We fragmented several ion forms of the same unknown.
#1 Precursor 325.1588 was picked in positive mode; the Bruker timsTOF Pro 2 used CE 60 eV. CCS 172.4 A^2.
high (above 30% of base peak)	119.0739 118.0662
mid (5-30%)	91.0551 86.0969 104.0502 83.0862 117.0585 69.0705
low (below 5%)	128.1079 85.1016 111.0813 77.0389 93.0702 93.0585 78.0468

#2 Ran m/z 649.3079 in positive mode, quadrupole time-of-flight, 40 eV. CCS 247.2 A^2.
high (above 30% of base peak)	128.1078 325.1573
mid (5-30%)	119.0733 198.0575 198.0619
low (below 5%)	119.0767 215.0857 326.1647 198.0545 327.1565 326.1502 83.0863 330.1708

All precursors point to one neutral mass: 324.1515 from 325.1588 as [M+H]+, 324.1503 from 649.3079 as [2M+H]+.
Formula	C16H24N2O3S
Fragments	from the [M+H]+ precursor, 119.0739 C8H9N+, 118.0662 C8H8N+, 91.0551 C7H7+, 86.0969 C5H12N+, 83.0862 C6H11+
Smiles	CC(NC(=O)CC(C)C1CC1)c1ccccc1NS(C)(=O)=O
